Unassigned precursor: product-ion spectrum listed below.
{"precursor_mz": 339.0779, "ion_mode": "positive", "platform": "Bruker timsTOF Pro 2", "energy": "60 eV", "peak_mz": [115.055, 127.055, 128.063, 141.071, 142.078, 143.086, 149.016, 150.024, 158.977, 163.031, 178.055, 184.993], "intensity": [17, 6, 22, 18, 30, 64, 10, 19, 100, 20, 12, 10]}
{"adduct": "[M+H]+", "neutral_mass": "338.0701", "precursor_ion": "C15H17Cl2N4O+", "fragments": "163.031 C10H8Cl+, 158.977 C7H5Cl2+, 150.024 C9H7Cl+, 143.086 C11H11+, 142.078 C11H10+, 141.071 C11H9+, 128.063 C10H8+, 115.055 C9H7+", "formula": "C15H16Cl2N4O", "rdbe": "9", "groups": "amide, benzene ring, piperidine, aryl chloride", "smiles": "Cn1nncc1C(=O)N1CCC(c2c(Cl)cccc2Cl)CC1"}
